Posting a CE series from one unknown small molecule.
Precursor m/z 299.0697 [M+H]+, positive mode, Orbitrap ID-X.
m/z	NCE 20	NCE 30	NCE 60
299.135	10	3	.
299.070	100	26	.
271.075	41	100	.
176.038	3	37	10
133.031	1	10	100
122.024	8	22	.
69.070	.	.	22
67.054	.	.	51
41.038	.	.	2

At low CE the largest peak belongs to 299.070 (C12H15N2O5S+); by high CE, 133.031 (C5H9O2S+) is largest.
Label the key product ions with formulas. 271.075 C11H15N2O4S+; 176.038 C6H10NO3S+; 133.031 C5H9O2S+; 122.024 C6H4NO2+; 69.070 C5H9+; 67.054 C5H7+. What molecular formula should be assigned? C12H14N2O5S. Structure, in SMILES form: O=C(NC1CCCS(=O)(=O)C1)c1ccc(C(=O)O)nc1.
